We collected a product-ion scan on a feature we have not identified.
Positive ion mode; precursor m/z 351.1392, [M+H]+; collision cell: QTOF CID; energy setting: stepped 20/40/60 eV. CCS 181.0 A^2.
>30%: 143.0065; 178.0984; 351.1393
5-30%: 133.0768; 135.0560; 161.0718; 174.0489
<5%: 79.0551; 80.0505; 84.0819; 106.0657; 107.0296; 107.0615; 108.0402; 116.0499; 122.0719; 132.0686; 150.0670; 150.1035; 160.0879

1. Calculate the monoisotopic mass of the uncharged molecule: 350.1310
2. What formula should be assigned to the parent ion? C17H21ClFN4O+
3. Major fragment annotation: 174.0489 C8H10ClFN+, 161.0718 C9H9N2O+, 143.0065 C7H5ClF+
4. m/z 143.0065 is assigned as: C7H5ClF+
5. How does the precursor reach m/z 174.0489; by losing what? C9H11N3O
6. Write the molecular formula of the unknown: C17H20ClFN4O
7. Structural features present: amide; secondary amine; benzene ring; piperidine; pyrazole; aryl fluoride; aryl chloride
8. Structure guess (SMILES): CN(Cc1ccc(F)cc1Cl)C(=O)c1cn[nH]c1C1CCCCN1
9. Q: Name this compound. N-[(2-chloro-4-fluorophenyl)methyl]-N-methyl-5-(piperidin-2-yl)-1H-pyrazole-4-carboxamide
